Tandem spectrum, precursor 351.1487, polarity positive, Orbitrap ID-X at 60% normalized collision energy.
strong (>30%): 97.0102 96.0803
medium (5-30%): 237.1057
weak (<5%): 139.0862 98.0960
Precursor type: [M+H]+
Give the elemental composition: C16H22N4O3S
Proposed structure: COCc1noc(C2CCCCN2CC(=O)NCc2cccs2)n1
